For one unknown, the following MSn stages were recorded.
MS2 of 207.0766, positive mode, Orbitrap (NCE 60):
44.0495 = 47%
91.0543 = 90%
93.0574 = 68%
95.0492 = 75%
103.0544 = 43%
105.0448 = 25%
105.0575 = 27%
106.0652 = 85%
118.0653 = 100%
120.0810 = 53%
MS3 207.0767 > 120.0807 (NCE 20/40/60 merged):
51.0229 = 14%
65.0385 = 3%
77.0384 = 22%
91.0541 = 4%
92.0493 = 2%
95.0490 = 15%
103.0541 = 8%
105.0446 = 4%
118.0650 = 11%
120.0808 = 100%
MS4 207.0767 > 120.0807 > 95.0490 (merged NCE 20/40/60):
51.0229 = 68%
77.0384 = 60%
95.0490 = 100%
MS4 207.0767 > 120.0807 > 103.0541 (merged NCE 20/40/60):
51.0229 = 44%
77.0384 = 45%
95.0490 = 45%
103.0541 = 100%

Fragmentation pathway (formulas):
C10H11N2O3+ -(C2HNO3)-> C8H10N+ -(H3N)-> C8H7+
Adduct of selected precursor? [M+H]+
Deduce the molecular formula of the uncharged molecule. C10H10N2O3
Annotated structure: OC(=O)c1ccc(N2CCNC2=O)cc1
